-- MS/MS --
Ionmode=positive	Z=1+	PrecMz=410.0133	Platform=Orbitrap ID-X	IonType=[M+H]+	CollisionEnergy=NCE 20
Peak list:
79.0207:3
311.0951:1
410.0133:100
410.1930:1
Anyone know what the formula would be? C19H12BrN3O3.
